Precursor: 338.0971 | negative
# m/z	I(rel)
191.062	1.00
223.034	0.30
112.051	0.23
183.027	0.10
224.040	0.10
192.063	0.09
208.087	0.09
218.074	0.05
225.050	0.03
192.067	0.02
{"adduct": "[M-H]-", "neutral_mass": "339.1041", "formula": "C18H17N3O2S", "groups": "amide; benzene ring; thiazole", "smiles": "CC(=O)NC(C)C(=O)Nc1nc(-c2cccc3ccccc23)cs1", "instrument": "Bruker timsTOF Pro 2", "collision_energy": "60 eV", "ccs": "187.7"}
